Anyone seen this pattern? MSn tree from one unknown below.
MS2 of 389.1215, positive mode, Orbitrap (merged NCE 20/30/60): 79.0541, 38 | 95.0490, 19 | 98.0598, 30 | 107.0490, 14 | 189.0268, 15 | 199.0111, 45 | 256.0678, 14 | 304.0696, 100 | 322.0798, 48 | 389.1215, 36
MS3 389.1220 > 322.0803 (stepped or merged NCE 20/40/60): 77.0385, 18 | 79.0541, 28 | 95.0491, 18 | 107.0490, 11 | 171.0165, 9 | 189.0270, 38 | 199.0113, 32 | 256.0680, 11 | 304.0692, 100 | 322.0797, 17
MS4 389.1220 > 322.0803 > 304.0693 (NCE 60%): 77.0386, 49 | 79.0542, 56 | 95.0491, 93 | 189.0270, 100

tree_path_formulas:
C19H16F3N4O2+ -(C4H5N)-> C15H11F3N3O2+ -(H2O)-> C15H9F3N3O+
adduct: [M+H]+
formula: C19H15F3N4O2
smiles: N#Cc1cc(C(=O)Nc2cccc(CN3CCCC3=O)c2)cnc1C(F)(F)F
